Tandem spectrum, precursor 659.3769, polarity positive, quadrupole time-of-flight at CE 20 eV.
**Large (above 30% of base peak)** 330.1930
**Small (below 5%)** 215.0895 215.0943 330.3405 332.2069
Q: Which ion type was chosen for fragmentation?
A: [2M+H]+
Q: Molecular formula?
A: C17H23N5O2
Q: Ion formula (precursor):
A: C34H47N10O4+
Q: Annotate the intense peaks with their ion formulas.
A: 330.1930 C17H24N5O2+
